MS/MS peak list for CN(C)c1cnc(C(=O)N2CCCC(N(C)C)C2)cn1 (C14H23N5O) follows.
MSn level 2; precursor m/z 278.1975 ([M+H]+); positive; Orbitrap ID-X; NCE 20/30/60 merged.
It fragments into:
Mass | intensity | assignment
80.037 | 0.08 | C4H4N2+
95.060 | 1.00 | C5H7N2+
140.082 | 0.30 | 
150.066 | 0.59 | C7H8N3O+
179.093 | 0.05 | C8H11N4O+
233.140 | 0.93 | C12H17N4O+
278.198 | 0.48 | C14H24N5O+
